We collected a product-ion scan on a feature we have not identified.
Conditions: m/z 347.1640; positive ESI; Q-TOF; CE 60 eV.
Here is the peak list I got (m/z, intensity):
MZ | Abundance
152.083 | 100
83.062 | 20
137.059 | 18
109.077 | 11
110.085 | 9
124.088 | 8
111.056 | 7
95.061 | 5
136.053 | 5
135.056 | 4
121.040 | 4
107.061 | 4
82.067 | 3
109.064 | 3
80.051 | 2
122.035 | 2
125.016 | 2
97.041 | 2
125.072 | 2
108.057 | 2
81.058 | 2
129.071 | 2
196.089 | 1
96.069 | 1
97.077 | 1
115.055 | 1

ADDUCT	[M+H]+
FORMULA	C18H23ClN4O
SMILES	c1(C)nn(C)c(C)c1NC(=O)N1CCC(c2cccc(Cl)c2)CC1
